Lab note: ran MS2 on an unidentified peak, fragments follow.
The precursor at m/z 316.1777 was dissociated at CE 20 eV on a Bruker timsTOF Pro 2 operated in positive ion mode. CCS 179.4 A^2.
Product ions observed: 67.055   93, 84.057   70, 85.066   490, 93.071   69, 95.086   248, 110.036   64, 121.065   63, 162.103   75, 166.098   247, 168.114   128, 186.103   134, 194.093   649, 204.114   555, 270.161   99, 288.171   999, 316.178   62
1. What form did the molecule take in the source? [M+H]+
2. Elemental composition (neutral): C16H21N5O2
3. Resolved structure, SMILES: n1(CC2CCCO2)cc(NC(=O)CCC2(CCC#C)N=N2)cn1
